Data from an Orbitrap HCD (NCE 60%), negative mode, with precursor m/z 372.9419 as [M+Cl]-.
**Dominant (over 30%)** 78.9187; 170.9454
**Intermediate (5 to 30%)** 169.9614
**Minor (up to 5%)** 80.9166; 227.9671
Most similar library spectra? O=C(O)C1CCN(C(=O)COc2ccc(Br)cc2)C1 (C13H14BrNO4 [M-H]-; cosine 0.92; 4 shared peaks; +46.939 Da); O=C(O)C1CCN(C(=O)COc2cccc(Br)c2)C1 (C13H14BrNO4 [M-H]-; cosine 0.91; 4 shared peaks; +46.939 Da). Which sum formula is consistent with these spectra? C13H11BrN2O2S. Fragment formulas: 227.9671 C8H7BrNO2-, 170.9454 C6H4BrO-, 78.9187 Br-. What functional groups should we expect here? amide, benzene ring, thiophene, aryl bromide. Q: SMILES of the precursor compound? O=C(COc1cccc(Br)c1)NN=Cc1cccs1.
